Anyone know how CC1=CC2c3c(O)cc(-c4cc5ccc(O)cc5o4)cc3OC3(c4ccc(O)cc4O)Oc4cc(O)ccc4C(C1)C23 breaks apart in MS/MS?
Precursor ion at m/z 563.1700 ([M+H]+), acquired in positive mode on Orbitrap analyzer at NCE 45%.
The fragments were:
strong (>30%): 123.044
medium (5-30%): 441.133 387.086 255.065 211.075
weak (<5%): 425.102 227.034 163.075 163.039 161.060 95.049
